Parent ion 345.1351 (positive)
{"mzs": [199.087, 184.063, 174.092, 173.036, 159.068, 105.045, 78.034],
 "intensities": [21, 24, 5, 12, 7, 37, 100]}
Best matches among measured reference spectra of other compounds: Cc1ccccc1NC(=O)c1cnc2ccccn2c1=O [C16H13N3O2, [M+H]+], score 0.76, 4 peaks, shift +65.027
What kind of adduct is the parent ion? [M+H]+
Formula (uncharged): C20H16N4O2
MS2 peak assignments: 199.087 C12H11N2O+; 184.063 C11H8N2O+; 173.036 C9H5N2O2+
SMILES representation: CCc1cc(NC(=O)c2cnc3ccccn3c2=O)c2ccccc2n1
Which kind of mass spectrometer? Bruker timsTOF Pro 2
Energy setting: 60 eV
CCS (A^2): 181.0
